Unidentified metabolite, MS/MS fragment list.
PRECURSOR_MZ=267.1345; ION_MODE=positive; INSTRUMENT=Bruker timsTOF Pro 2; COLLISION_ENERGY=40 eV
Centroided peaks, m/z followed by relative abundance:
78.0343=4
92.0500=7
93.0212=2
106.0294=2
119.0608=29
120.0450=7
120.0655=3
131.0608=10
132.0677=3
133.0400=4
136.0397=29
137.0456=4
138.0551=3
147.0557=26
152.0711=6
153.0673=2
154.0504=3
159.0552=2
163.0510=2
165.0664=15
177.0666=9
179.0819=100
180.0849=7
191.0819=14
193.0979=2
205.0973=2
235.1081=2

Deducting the [M+H]+ adduct from the precursor gives 267.1345 - 1.0073 = 266.1272 Da.
Tolerance 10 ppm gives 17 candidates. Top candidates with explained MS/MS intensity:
C13H18N2O4 +2.1 ppm, 93%
C7H19N6O3P +6.0 ppm, 65%
C11H15FN6O -7.2 ppm, 31%
C14H19FN2S +7.2 ppm, 19%
C13H19ClN4 -9.8 ppm, 20%
The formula C13H18N2O4 best accounts for the observed fragments, at +2.1 ppm and RDBE 6.
Fragments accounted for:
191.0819 C10H11N2O2+, loss of C3H8O2
179.0819 C9H11N2O2+, loss of C4H8O2
165.0664 C8H9N2O2+, loss of C5H10O2
147.0557 C8H7N2O+, loss of C5H12O3
136.0397 C7H6NO2+, loss of C6H13NO2
131.0608 C8H7N2+, loss of C5H12O4
119.0608 C7H7N2+, loss of C6H12O4
Structural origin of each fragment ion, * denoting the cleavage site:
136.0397 *c1ccc(C(=O)OC)cn1
Assigned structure COCC1CN(c2ccc(C(=O)OC)cn2)CCO1; molecular formula C13H18N2O4.
